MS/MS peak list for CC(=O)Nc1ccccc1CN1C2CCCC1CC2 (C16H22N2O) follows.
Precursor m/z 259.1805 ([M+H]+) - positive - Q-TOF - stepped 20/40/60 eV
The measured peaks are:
+++ >30%: 106.0656 [C7H8N+] 148.0763 [C9H10NO+] 259.1812 [C16H23N2O+]
++ 5-30%: 77.0390 [C6H5+] 79.0546 [C6H7+] 112.1125 [C7H14N+] 130.0657 [C9H8N+]
+ <5%: 95.0860 [C7H11+]
CCS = 157.5
